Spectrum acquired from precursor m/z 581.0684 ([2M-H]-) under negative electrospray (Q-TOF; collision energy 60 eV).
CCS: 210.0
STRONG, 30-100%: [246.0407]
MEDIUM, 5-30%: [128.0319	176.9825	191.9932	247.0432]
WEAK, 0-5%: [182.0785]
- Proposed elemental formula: C11H11F2NO4S
- Elemental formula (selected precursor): C22H21F4N2O8S2-
- Formula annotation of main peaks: 246.0407 C10H10F2NO2S-; 191.9932 C6H4F2NO2S-
- Connectivity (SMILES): O=C(O)C1CCN(S(=O)(=O)c2cc(F)cc(F)c2)C1
